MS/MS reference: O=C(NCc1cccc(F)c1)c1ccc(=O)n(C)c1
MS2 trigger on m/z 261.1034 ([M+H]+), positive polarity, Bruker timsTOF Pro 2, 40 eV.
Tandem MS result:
261.104 (0.152) [C14H14FN2O2+] / 259.089 (0.059) / 202.067 (0.055) / 174.072 (0.067) / 165.066 (0.079) [C8H9N2O2+] / 153.067 (0.158) [C7H9N2O2+] / 138.056 (0.414) [C7H8NO2+] / 135.056 (0.131) [C7H7N2O+] / 110.061 (0.387) [C6H8NO+] / 109.049 (1.000) / 108.045 (0.133) / 95.013 (0.091) / 84.045 (0.060) / 81.058 (0.045) [C5H7N+] / 80.050 (0.103) / 78.035 (0.068)
Ion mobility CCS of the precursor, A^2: 168.4
